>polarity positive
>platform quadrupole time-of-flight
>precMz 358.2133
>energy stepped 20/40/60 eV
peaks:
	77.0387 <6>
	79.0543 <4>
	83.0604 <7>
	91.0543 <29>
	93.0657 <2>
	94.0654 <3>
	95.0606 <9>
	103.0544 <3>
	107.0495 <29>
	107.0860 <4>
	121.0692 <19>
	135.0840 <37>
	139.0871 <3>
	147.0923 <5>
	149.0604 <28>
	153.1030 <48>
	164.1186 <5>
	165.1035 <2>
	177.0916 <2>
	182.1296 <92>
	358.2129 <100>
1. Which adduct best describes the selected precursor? [M+H]+
2. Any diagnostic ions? 91.0543 = benzyl/tropylium, 77.0387 = phenyl
3. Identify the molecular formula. C20H27N3O3
4. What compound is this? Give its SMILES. CCOc1ccccc1CCC(=O)N1CC(CO)C(c2cnn(C)c2)C1
